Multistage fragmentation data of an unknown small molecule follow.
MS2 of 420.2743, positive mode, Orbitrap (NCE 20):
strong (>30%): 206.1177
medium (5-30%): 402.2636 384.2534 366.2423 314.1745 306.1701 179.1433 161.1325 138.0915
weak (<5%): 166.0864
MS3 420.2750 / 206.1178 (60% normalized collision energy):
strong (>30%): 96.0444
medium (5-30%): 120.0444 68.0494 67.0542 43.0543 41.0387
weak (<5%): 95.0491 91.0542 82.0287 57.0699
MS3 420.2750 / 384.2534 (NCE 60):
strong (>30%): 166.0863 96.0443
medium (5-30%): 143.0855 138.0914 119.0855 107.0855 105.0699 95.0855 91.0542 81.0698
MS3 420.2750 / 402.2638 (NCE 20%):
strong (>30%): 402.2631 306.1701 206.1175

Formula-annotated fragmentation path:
C24H38NO5+, minus H4O2 gives C24H34NO3+
C24H38NO5+, minus H2O gives C24H36NO4+
{"adduct": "[M+H]+", "formula": "C24H37NO5", "class": "Aspochalasins", "np_class": "Alkaloids > Pseudoalkaloids", "smiles": "CC1=CC2C=C(C)C(C)C3C(CC(C)C)NC(=O)C23C(=O)CC(O)C(O)C(O)CC1", "main_genus": "Aspergillus"}
